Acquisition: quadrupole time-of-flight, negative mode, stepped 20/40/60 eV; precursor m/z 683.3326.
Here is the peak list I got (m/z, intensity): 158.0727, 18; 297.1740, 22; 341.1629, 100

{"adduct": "[2M-H]-", "formula": "C18H22N4O3", "smiles": "Cc1cc(C(=O)N2CCCC(CC(=O)O)CC2)ccc1-n1cncn1"}
